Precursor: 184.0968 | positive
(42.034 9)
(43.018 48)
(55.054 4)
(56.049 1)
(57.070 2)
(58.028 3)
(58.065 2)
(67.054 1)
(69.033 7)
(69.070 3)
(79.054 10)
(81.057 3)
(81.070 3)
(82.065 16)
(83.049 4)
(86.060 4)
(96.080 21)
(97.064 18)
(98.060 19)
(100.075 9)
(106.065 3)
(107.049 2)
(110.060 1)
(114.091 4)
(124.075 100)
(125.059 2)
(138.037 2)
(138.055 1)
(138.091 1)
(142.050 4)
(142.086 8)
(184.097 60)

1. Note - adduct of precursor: [M+H]+
2. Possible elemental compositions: C9H13NO3 (-0.1 ppm), C7H15F2NS (+1.1 ppm), C4H14ClN5O (+4.6 ppm)
3. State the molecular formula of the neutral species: C9H13NO3
4. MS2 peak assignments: 142.086 C7H12NO2+; 124.075 C7H10NO+; 98.060 C5H8NO+; 96.080 C6H10N+; 82.065 C5H8N+; 69.033 C4H5O+; 55.054 C4H7+; 43.018 C2H3O+
5. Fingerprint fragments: 57.070 = butyl cation
6. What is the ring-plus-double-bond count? 4
7. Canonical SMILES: Cc1noc(C)c1C(C)CC(=O)O
8. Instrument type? Orbitrap ID-X
9. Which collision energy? NCE 30%
